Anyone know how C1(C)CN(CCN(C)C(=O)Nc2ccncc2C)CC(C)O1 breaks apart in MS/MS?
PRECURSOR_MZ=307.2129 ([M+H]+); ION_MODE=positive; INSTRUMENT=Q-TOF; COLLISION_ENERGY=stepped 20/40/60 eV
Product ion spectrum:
307.2140 8 C16H27N4O2+
192.1136 81 C10H14N3O+
173.1654 74 C9H21N2O+
142.1232 52 C8H16NO+
135.0558 100 C7H7N2O+
119.0245 2 C6H3N2O+
116.1075 4 C6H14NO+
107.0611 3 C6H7N2+
92.0502 5 C6H6N+
84.0817 3 C5H10N+
